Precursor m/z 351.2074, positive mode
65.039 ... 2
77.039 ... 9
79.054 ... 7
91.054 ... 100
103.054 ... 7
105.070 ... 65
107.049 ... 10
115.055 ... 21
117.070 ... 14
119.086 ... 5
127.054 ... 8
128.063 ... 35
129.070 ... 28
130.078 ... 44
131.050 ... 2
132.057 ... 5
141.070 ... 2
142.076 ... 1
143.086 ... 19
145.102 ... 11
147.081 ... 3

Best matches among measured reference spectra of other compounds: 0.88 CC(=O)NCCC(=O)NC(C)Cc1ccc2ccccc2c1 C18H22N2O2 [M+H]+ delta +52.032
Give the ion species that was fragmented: [M+H]+
Deduce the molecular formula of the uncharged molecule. C22H26N2O2
Assigned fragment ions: 130.078 C10H10+, 129.070 C10H9+, 128.063 C10H8+, 105.070 C8H9+, 91.054 C7H7+
Connectivity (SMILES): CC(NC(=O)N1CC(Cc2cccc(C)c2)C1)C1COc2ccccc21
Instrument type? Bruker timsTOF Pro 2
CE: 60 eV
CCS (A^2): 185.0
